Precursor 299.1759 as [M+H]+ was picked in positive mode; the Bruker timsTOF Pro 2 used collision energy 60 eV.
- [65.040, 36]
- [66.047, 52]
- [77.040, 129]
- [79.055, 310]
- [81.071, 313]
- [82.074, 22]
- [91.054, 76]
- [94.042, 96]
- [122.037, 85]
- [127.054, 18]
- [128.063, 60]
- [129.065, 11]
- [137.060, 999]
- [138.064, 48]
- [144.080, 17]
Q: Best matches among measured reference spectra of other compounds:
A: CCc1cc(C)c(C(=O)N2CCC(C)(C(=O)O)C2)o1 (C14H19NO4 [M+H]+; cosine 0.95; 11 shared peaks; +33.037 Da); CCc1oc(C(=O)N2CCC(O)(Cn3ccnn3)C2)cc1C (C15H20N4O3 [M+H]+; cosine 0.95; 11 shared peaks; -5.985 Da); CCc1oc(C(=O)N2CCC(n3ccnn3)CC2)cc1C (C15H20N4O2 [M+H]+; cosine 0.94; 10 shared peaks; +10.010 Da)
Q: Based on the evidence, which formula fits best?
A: C18H22N2O2
Q: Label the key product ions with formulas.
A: 137.060 C8H9O2+, 81.071 C6H9+, 79.055 C6H7+
Q: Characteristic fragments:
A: 91.054 = benzyl/tropylium; 77.040 = phenyl
Q: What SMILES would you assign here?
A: CCc1oc(C(=O)N2CC(N)C(c3ccccc3)C2)cc1C
